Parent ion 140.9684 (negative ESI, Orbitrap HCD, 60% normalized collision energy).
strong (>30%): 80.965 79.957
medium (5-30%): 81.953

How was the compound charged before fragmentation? [M-H]-. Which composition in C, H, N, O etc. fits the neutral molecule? C2H6O3S2. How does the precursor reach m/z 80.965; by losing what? C2H4S. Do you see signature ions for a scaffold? 79.957 = SO3 radical anion. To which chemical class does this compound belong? Organosulfonic acids and derivatives. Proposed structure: O=S(=O)(O)CCS. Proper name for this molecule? 2-Mercaptoethanesulfonic acid.
